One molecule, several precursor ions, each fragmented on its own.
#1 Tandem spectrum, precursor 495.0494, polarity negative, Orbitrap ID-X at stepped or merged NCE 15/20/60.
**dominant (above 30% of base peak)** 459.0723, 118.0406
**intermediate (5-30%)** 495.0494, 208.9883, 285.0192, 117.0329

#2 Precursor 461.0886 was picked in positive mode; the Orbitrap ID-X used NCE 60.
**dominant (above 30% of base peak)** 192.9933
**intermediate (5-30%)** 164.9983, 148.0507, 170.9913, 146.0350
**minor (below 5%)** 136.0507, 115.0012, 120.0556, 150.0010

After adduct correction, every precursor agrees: 460.0800 from 495.0494 as [M+Cl]-; 460.0813 from 461.0886 as [M+H]+.
Question: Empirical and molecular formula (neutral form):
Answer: C21H15F3N4O3S
Question: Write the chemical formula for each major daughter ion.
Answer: from the [M+H]+ precursor, 192.9933 C7H4F3OS+; 170.9913 C7H4FO2S+; 148.0507 C7H6N3O+; 146.0350 C7H4N3O+
Question: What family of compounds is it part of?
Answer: Trifluoromethylbenzenes
Question: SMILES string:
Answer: O=C(NCc1ccc(S(=O)(=O)c2cccc(C(F)(F)F)c2)cc1)c1cnc2[nH]ncc2c1
